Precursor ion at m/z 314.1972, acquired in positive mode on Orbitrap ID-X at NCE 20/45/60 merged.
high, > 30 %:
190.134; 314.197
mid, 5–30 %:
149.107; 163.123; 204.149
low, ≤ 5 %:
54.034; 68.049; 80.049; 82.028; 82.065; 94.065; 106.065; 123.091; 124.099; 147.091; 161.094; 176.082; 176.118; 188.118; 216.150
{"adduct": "[M+H]+", "formula": "C17H23N5O", "smiles": "c1(C2CC2)nc(C)c(C)c(N2CCN(Cc3cocn3)CC2)n1"}
